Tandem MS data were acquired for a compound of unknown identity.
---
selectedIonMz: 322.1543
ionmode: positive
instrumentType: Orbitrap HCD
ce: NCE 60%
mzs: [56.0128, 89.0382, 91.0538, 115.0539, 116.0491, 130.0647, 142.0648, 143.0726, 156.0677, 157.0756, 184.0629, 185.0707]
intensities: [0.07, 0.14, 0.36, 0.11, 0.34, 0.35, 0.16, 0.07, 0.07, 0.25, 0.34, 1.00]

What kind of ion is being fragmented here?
[M+H]+
Based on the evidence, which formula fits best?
C19H19N3O2
What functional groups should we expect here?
alcohol, secondary amine, benzene ring, pyrimidine
Structure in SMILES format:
OC(CNCc1cccc(Oc2ncccn2)c1)c1ccccc1
Can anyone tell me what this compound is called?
1-phenyl-2-{[3-(2-pyrimidinyloxy)benzyl]amino}ethanol
